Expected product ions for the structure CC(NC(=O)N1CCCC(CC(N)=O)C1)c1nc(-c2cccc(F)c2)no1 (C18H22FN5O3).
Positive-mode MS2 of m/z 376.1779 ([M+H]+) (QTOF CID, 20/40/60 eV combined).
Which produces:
{"data": [[126.0917, 100, "C7H12NO+"], [169.0977, 66, "C8H13N2O2+"], [143.1185, 23, "C7H15N2O+"], [376.1778, 14, "C18H23FN5O3+"], [124.0758, 12, "C7H10NO+"], [81.0705, 8, "C6H9+"], [152.0707, 5, "C8H10NO2+"], [84.0813, 5, "C5H10N+"], [109.0652, 5, "C7H9O+"], [79.0547, 4, "C6H7+"], [83.0863, 4, "C6H11+"], [108.0816, 3], [83.0498, 2, "C5H7O+"]]}
